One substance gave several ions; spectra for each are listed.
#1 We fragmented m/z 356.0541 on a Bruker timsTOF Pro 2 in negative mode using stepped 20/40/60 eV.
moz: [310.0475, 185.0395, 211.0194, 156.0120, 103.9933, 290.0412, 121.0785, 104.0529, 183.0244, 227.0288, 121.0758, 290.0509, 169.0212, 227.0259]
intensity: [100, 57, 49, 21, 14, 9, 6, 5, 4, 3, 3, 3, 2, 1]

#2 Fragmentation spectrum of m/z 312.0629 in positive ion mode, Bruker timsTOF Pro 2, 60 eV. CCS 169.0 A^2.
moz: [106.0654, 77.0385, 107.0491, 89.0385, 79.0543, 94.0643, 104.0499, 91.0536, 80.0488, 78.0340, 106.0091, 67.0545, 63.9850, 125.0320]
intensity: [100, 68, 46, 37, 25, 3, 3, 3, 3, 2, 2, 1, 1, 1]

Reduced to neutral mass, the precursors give 311.0559 from 356.0541 as [M+HCOO]-, 311.0556 from 312.0629 as [M+H]+.
formula: C10H12F3N3O3S
fragments: from the [M+HCOO]- precursor, 310.0475 C10H11F3N3O3S-; 290.0412 C10H10F2N3O3S-; 185.0395 C7H9N2O2S-; 156.0120 C6H6NO2S-
smiles: NS(=O)(=O)c1ccc(CNC(=O)NCC(F)(F)F)cc1
